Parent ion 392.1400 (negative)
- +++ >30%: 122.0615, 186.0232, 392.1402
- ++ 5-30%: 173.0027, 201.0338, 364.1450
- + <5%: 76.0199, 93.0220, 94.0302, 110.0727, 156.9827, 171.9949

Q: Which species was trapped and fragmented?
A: [M-H]-
Q: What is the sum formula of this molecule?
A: C17H23N5O4S
Q: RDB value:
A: 9
Q: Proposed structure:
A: CCOc1ccc(S(=O)(=O)NC2CCCN(c3cc(C)nn3C)C2=O)cn1
Q: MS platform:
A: Bruker timsTOF Pro 2
Q: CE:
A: 20/40/60 eV combined
Q: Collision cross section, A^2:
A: 197.2
